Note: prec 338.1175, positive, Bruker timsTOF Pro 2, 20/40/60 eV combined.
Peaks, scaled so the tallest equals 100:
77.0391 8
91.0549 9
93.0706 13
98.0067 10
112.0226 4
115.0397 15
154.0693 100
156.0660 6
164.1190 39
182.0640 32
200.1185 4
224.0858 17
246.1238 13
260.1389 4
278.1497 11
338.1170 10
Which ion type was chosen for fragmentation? [M+H]+. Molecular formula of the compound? C15H19N3O4S. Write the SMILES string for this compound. COC(=O)CCc1nc(Cn2c3c(sc2=O)CCCCC3)no1.
